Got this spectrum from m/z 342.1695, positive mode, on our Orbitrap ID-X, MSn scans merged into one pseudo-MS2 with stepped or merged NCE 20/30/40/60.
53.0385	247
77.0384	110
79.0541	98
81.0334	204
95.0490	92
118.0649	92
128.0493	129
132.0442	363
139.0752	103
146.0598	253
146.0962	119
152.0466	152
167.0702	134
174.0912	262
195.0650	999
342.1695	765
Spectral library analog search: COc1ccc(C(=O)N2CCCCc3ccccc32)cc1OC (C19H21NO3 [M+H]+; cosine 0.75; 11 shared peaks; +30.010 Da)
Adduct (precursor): [M+H]+
Proposed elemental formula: C20H23NO4
Write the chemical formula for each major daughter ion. 195.0650 C10H11O4+; 174.0912 C11H12NO+; 132.0442 C8H6NO+
Please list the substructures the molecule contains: amide; methoxy; benzene ring
Structure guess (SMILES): COc1cc(C(=O)N2c3ccccc3CCC2C)cc(OC)c1OC
